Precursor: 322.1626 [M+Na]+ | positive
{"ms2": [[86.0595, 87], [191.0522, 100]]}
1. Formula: C15H25NO5
2. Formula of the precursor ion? C15H25NNaO5+
3. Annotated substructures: ester, ketone, carbamate, pyrrolidine
4. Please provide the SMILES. CCOC(=O)C(C)C(=O)C1CCCN1C(=O)OC(C)(C)C
5. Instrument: Orbitrap ID-X
6. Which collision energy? 60% (normalized)
